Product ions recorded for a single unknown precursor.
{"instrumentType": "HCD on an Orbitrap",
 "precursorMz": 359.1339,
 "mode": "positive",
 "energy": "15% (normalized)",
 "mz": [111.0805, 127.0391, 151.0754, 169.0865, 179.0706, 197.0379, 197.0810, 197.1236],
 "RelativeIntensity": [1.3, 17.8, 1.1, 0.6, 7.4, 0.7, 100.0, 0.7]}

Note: [M+H]+ assumed; M = 359.1339 - 1.0073 = 358.1266 Da.
Within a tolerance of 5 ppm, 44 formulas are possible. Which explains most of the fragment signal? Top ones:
C16H22O9 +0.7 ppm, 99%
C17H26O4S2 -1.8 ppm, 99%
C15H20F2N4O2S -2.5 ppm, 100%
Coverage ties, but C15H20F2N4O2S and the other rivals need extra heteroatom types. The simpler C16H22O9 is right (+0.7 ppm; RDBE 6).
My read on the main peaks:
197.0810 C10H13O4+, loss of an anhydrohexose (C6H10O5)
179.0706 C10H11O3+, loss of a hexose (C6H12O6)
127.0391 C6H7O3+, loss of C10H16O6
Candidate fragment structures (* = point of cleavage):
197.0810 *OC1OC=C2C(=O)OCCC2C1C=C
179.0706 *C1OC=C2C(=O)OCCC2C1C=C
127.0391 *OC=C1C(=O)OCCC1*
So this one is Sweroside, C16H22O9, with SMILES C=CC1C(OC2OC(CO)C(O)C(O)C2O)OC=C2C(=O)OCCC21.
Chemical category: Organooxygen compounds / Carbohydrates and carbohydrate conjugates
